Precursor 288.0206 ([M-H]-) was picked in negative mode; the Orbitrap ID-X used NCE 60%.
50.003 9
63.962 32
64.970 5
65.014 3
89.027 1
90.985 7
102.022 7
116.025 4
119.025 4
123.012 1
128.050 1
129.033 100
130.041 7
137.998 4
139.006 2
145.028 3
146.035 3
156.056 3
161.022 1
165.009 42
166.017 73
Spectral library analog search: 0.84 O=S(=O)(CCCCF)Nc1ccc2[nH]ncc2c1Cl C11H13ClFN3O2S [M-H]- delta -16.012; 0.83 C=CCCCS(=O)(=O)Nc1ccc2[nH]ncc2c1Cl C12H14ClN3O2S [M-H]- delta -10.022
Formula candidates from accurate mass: C10H12ClN3O3S (-3.2 ppm), C8H6ClF2N7O (-4.0 ppm), C9H9F5NO2P (-4.3 ppm); 26 CHNOPSFCl formulas within 5 ppm
Anyone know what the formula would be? C10H12ClN3O3S
Which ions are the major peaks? 166.017 C7H5ClN3-, 130.041 C7H4N3-, 90.985 C2H3O2S-, 64.970 HO2S-, 63.962 O2S-
Candidate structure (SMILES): COCCS(=O)(=O)Nc1ccc2[nH]ncc2c1Cl
